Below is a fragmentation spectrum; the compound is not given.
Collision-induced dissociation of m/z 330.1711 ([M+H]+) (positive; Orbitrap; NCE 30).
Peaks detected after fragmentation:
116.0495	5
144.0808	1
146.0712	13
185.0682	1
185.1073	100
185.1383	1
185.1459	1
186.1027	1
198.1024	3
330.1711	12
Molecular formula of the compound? C20H19N5. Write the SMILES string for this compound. N#Cc1ccc(CN2CCCC2c2nc(-c3ccccc3)n[nH]2)cc1.
